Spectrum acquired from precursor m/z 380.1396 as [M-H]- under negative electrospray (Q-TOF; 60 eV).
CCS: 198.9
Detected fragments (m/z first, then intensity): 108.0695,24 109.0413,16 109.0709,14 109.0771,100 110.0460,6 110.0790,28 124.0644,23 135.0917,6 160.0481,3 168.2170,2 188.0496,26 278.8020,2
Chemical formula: C16H23N5O4S
Predicted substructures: sulfonamide, imidazole
SMILES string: [nH]1cc(S(=O)(=O)NCC2CCC(c3nc(C4CC4)no3)O2)nc1C(C)C
